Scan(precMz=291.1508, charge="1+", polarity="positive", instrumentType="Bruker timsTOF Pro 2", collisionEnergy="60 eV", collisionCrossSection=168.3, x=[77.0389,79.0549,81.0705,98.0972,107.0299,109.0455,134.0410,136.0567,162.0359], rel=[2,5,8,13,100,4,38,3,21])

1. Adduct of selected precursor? [M+H]+
2. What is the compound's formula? C16H19FN2O2
3. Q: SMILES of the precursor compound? COC1CCCCC1NC(=O)c1cc2c(F)cccc2[nH]1
